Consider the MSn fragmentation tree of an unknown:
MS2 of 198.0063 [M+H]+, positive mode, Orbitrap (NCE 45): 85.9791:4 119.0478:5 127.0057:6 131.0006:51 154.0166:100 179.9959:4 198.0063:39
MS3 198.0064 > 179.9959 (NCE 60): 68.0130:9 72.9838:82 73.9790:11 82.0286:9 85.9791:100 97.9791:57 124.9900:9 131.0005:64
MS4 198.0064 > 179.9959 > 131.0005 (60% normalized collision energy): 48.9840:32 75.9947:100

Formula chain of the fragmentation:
C7H5ClN3O2+ -(H2O)-> C7H3ClN3O+
FORMULA: C7H4ClN3O2
SMILES: c1nc2ncc(Cl)cn2c1C(=O)O
